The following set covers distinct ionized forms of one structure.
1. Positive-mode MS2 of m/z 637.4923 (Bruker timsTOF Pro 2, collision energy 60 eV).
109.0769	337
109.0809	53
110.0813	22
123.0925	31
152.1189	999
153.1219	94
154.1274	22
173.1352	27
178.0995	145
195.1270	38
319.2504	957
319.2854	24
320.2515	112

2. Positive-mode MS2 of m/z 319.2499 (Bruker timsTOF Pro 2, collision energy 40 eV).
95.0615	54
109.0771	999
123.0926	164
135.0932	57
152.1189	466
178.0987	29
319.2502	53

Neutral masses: 318.2425 from 637.4923 as [2M+H]+, 318.2426 from 319.2499 as [M+H]+.
FORMULA	C18H30N4O
FRAGMENTS	from the [2M+H]+ precursor, 319.2504 C18H31N4O+, 152.1189 C8H14N3+, 123.0925 C7H11N2+, 109.0769 C6H9N2+
NAME	N-(1-cyclopentylbutyl)-1-methyl-1H,4H,5H,6H,7H,8H-pyrazolo[4,3-c]azepine-5-carboxamide
SMILES	C1CCCC1C(CCC)NC(=O)N1CCCc2c(cnn2C)C1
